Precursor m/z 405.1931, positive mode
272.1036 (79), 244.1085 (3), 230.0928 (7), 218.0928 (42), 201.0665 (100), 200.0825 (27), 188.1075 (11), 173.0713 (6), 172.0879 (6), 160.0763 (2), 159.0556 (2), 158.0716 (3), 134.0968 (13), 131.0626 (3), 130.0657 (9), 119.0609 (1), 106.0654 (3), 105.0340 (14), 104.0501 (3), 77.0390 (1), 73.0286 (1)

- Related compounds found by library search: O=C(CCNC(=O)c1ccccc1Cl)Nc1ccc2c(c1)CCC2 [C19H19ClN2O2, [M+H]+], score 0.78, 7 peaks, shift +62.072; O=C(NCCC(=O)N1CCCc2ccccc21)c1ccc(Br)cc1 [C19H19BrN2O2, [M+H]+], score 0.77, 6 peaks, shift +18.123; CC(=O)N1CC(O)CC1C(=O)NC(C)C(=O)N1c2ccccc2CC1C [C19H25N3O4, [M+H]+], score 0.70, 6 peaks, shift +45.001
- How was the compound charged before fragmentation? [M+H]+
- Possible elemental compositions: C23H24N4O3 (+2.4 ppm), C13H22F6N8 (-3.3 ppm), C16H29N4O6P (+8.3 ppm); 119 CHNOPSFCl formulas within 10 ppm
- Which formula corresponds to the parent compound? C23H24N4O3
- Give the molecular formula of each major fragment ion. 272.1036 C14H14N3O3+, 218.0928 C11H12N3O2+, 201.0665 C11H9N2O2+
- Give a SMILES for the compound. O=C(CCc1nnc(-c2ccccc2)o1)NCCC(=O)N1CCCc2ccccc21
- Instrument: Bruker timsTOF Pro 2
- CE: 40 eV
- CCS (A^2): 199.8
